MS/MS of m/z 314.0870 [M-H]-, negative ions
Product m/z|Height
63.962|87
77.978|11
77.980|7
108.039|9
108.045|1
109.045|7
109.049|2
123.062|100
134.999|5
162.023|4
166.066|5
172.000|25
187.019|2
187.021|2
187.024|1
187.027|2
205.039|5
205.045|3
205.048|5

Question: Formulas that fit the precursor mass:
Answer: C14H18FNO4S (+0.7 ppm), C9H22ClN5OS2 (-3.7 ppm), C10H17F3N3O3P (-5.4 ppm), C14H19ClFN3S (-9.4 ppm); 45 CHNOPSFCl formulas within 10 ppm
Question: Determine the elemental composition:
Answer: C14H18FNO4S
Question: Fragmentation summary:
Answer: 172.000 C7H5FO2S-; 109.045 C7H6F-; 108.039 C7H5F-; 77.978 CH2O2S-; 63.962 O2S-
Question: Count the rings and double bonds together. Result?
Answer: 6
Question: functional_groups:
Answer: amide, sulfone, benzene ring, aryl fluoride
Question: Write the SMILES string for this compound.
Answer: C1CCOC1CNC(=O)CS(=O)(=O)Cc1cccc(F)c1
Question: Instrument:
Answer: Bruker timsTOF Pro 2
Question: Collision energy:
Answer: 40 eV
Question: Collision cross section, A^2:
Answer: 170.7
